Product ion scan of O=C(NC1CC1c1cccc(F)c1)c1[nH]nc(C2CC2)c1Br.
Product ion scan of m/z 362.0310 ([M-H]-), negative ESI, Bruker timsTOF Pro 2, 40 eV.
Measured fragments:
Peak m/z,Intensity
184.971,26
117.930,49
78.920,100
CCS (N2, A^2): 183.1
